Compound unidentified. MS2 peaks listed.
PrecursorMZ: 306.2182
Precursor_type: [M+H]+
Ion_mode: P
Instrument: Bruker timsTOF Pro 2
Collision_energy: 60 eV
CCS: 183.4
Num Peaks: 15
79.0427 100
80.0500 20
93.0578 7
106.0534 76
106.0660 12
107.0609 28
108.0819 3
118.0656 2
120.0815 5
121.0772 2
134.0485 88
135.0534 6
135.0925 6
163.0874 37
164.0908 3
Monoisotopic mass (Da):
305.2103
Assign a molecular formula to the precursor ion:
C17H28N3O2+
Which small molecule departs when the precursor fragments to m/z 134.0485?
C10H22NO
Candidate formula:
C17H27N3O2
Rings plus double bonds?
6
Resolved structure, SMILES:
CC1(C)CN(C(=O)NC(CC)c2ccncc2)CC(C)(C)O1
